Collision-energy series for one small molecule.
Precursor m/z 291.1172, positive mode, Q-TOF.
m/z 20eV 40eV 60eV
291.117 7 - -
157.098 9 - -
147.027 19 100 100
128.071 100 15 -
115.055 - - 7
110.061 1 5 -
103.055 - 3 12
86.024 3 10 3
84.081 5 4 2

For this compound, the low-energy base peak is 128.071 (C6H10NO2+) and the high-energy base peak is 147.027 (C9H7S+).
Ion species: [M+H]+. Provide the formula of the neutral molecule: C15H18N2O2S. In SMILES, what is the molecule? c1cccc2sc(CNC(=O)N3CC(O)CC3C)cc12.
